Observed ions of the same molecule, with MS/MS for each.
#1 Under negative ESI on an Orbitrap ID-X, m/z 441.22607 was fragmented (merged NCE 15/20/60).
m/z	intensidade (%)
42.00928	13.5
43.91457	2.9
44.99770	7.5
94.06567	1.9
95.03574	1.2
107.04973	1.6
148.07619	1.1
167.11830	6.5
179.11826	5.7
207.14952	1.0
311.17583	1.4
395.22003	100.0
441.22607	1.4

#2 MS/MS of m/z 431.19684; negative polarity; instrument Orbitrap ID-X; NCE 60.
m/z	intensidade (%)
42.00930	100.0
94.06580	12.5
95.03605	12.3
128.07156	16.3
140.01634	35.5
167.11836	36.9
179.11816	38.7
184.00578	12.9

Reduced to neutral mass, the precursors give 396.2279 from 441.22607 as [M+HCOO]-; 396.2274 from 431.19684 as [M+Cl]-.
Formula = C21H28N6O2
Fragments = from the [M+Cl]- precursor, 179.11816 C10H15N2O-, 167.11836 C9H15N2O-, 95.03605 C3H3N4-, 94.06580 C6H8N-
Smiles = O=C(NC1CCN(C(=O)CCc2ccccc2)CC1)C1CCc2nnnn2CC1
